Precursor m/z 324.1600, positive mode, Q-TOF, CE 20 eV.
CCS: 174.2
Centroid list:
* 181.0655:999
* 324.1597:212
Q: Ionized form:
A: [M+H]+
Q: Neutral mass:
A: 323.1521
Q: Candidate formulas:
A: C13H27ClN3O2P (-0.7 ppm), C20H21NO3 (+1.8 ppm), C15H27F2NS2 (-8.0 ppm); 32 CHNOPSFCl formulas within 10 ppm
Q: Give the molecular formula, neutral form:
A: C20H21NO3
Q: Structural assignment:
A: c12ccccc1C(C(=O)N1CCOC(CC)C1)c1ccccc1O2
